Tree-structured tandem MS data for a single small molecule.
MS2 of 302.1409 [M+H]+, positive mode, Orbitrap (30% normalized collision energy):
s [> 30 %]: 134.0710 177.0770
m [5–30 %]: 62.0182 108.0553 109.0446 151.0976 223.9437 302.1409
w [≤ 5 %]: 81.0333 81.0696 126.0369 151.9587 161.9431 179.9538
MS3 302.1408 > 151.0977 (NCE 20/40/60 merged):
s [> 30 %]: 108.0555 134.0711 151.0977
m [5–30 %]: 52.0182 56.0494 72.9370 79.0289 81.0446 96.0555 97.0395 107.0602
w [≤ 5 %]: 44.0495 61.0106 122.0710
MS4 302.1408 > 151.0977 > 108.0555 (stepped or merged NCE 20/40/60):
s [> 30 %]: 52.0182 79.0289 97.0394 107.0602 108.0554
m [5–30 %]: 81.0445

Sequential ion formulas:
C15H17FN5O+ -(C8H6FNO)-> C7H11N4+ -(C2H5N)-> C5H6N3+
- Predicted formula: C15H16FN5O
- Identify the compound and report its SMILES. O=C(NCc1ccc(F)cc1)NC1CN(c2cnccn2)C1
